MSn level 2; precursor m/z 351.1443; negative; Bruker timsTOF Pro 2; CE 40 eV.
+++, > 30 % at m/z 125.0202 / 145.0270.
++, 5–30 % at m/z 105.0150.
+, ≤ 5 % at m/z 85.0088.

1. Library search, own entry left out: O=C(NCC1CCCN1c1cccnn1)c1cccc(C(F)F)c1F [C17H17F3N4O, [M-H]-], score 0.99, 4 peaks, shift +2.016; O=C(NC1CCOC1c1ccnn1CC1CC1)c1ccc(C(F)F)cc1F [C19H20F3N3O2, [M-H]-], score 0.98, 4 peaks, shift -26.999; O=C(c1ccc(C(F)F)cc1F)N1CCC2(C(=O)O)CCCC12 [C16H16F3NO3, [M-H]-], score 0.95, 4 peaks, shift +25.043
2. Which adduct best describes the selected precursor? [M-H]-
3. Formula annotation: C17H19F3N4O
4. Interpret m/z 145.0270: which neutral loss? C10H14N4O
5. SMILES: Cn1nccc1N1CCCC(NC(=O)c2cccc(C(F)F)c2F)C1
6. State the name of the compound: 3-(difluoromethyl)-2-fluoro-N-[1-(1-methyl-1H-pyrazol-5-yl)piperidin-3-yl]benzamide
